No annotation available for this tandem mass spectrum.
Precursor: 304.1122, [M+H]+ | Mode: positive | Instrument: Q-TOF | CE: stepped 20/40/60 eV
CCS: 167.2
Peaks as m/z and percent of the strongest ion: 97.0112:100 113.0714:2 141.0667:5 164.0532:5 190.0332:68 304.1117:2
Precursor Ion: C15H18N3O2S+
Fragments: 190.0332 C10H8NOS+; 164.0532 C9H10NS+; 97.0112 C5H5S+
Formula: C15H17N3O2S
Groups: amide, lactam, thiophene
Smiles: O=C(NC1CCCNC1=O)c1cccn1Cc1cccs1
Name: N-(2-oxopiperidin-3-yl)-1-[(thiophen-2-yl)methyl]-1H-pyrrole-2-carboxamide
